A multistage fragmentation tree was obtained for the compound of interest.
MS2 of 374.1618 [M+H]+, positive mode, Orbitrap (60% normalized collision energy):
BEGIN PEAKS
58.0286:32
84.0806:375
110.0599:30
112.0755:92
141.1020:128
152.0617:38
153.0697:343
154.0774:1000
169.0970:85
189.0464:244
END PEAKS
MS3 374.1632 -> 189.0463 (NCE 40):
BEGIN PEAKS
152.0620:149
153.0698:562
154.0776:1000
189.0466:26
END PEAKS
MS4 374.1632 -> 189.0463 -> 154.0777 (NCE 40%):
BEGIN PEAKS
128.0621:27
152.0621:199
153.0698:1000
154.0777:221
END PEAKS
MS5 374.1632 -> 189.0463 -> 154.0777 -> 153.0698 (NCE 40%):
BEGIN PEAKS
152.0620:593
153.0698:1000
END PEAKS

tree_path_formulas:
C20H25ClN3O2+ -(C8H15N3O2)-> C12H10Cl+ -(Cl)-> C12H10+ -(H)-> C12H9+
FORMULA: C20H24ClN3O2
SMILES: CNC(=O)C1CCCN(C(=O)NC(C)c2ccc(Cl)c3ccccc23)C1
NAME: N1-[1-(4-chloronaphthalen-1-yl)ethyl]-N3-methylpiperidine-1,3-dicarboxamide
